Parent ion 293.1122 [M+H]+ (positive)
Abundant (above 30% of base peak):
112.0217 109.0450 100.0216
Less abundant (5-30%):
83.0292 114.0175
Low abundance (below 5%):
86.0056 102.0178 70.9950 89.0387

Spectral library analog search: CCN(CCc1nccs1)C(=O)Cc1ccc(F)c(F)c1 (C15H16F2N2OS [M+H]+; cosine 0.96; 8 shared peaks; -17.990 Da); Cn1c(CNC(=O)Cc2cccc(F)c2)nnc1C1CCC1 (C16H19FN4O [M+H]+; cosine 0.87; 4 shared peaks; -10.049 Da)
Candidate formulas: C17H21ClS (-1.1 ppm), C15H17FN2OS (+1.2 ppm), C14H22ClFOS (-5.0 ppm), C7H13F5N6O (-7.5 ppm); 38 CHNOPSFCl formulas within 10 ppm
Molecular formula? C15H17FN2OS
Molecular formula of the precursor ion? C15H18FN2OS+
Annotate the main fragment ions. 112.0217 C5H6NS+; 109.0450 C7H6F+; 100.0216 C4H6NS+
Name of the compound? N-ethyl-2-(3-fluorophenyl)-N-[2-(1,3-thiazol-2-yl)ethyl]acetamide
Tentative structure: CCN(CCc1nccs1)C(=O)Cc1cccc(F)c1
Which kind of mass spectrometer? Bruker timsTOF Pro 2
CE: 60 eV
Collision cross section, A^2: 163.0
